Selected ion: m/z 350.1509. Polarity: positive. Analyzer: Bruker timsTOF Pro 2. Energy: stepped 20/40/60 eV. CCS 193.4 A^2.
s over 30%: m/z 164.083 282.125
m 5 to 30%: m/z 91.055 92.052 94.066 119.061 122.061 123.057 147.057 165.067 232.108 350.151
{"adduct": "[M+H]+", "neutral_mass": "349.1426", "precursor_ion": "C20H20N3O3+", "fragments": "282.125 C16H16N3O2+; 164.083 C8H10N3O+; 147.057 C8H7N2O+", "formula": "C20H19N3O3", "rdbe": "13", "smiles": "C1(c2nc(COc3ccc(NC(=O)Cc4ccccc4)cc3)no2)CC1"}
